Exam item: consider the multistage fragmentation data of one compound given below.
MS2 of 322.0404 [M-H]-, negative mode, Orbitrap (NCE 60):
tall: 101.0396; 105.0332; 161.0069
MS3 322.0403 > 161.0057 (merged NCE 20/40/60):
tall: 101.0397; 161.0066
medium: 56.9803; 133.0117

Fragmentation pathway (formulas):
C15H8N5O2S- -(C6H3N5O)-> C9H5OS-
Neutral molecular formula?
C15H9N5O2S
In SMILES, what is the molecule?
n1nnn2cccc(NC(=O)c3cc4ccccc4c(=O)s3)c12
